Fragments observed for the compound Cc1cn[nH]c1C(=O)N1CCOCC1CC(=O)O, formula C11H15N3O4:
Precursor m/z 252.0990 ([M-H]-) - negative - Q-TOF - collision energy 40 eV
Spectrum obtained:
Large: 81.046 | Medium: 120.055, 106.039, 101.023 | Small: 151.005
